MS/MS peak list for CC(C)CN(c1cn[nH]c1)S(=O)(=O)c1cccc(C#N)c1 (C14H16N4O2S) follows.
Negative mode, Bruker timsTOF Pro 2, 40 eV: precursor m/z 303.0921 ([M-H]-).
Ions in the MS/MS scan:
102.0341 100 C7H4N-
165.9976 34 C7H4NO2S-
182.0599 5
